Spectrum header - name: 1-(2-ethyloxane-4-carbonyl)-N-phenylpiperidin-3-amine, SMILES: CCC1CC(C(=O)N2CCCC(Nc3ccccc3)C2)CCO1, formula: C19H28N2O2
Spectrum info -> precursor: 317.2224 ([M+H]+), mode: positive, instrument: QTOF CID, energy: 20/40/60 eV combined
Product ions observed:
Intense, 30-100%: 84.082; 141.092; 317.223 | Moderate, 5-30%: 177.140; 224.165; 299.213 | Faint, 0-5%: 95.086
Ion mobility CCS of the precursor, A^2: 178.8
